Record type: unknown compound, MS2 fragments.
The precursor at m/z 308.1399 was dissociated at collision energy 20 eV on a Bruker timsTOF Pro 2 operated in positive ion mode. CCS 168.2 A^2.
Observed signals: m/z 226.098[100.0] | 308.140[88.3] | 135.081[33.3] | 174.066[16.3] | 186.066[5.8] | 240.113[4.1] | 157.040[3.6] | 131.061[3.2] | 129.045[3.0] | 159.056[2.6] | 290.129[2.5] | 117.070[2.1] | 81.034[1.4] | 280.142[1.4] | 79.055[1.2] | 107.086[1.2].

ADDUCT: [M+H]+
FORMULA: C18H17N3O2
SMILES: C(=O)(c1nncc2ccccc12)N1CCCCC1c1ccco1
